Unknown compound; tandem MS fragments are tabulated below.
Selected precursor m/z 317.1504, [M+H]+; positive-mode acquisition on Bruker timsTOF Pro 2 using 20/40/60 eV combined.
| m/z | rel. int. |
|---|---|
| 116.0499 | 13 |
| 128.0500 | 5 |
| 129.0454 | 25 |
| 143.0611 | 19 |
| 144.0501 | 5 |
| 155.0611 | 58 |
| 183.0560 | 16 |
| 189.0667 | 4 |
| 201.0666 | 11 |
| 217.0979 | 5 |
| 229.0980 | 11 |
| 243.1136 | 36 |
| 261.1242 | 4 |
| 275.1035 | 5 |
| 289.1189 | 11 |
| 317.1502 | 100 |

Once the [M+H]+ adduct is accounted for, M = 317.1504 - 1.0073 = 316.1431 Da.
Within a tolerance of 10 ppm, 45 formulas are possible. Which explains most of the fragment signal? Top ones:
C8H22FN6O4P +2.2 ppm, 83%
C17H20N2O4 +2.6 ppm, 98%
C9H24N4O6S +4.6 ppm, 70%
With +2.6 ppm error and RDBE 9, C17H20N2O4 fits the fragments better than the alternatives.
The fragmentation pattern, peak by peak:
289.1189 C15H17N2O4+, loss of ethylene (C2H4)
243.1136 C14H15N2O2+, loss of C3H6O2
229.0980 C13H13N2O2+, loss of C4H8O2
201.0666 C11H9N2O2+, loss of C6H12O2
183.0560 C11H7N2O+, loss of C6H14O3
155.0611 C10H7N2+, loss of C7H14O4
143.0611 C9H7N2+, loss of C8H14O4
Our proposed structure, CCOC(=O)c1cc(NC(=O)COC(C)C)c2ccccc2n1, matches the formula C17H20N2O4.
